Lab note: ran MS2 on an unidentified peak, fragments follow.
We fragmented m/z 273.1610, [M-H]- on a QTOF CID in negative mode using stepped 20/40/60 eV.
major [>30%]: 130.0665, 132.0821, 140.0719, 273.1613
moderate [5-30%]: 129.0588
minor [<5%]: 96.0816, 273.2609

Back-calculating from [M-H]-, 273.1610 + 1.0073 yields a neutral mass of 274.1683 Da.
Within 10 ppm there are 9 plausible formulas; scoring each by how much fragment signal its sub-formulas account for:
C16H22N2O2 +0.5 ppm, 99%
C9H22N8S -2.0 ppm, 51%
C13H23FN2O3 -3.6 ppm, 25%
C9H19FN8O +6.2 ppm, 55%
C14H21F3N2 +9.5 ppm, 51%
Assigned: C16H22N2O2; ppm error +0.5; rings + double bonds 7.
So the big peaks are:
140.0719 C7H10NO2-, loss of C9H11N
132.0821 C9H10N-, loss of C7H11NO2
130.0665 C9H8N-, loss of C7H13NO2
129.0588 C9H7N-, loss of C7H14NO2
Substructure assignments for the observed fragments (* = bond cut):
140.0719 *C(=O)CNC(=O)C(C)(C)C
132.0821 *Nc1ccc2c(c1)CCC2
130.0665 *Nc1ccc2c(c1)CCC2
Result: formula C16H22N2O2, SMILES CC(C)(C)C(=O)NCC(=O)Nc1ccc2c(c1)CCC2
